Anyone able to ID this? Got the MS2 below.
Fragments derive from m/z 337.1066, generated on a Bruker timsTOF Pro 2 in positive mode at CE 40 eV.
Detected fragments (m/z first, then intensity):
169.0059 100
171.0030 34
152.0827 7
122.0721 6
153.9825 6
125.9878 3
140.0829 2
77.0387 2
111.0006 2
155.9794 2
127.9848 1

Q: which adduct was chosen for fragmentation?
[M+H]+
Best-fit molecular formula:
C15H17ClN4O3
2D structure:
COc1cccc(Cl)c1C(=O)NCC1CCOC1c1ncn[nH]1
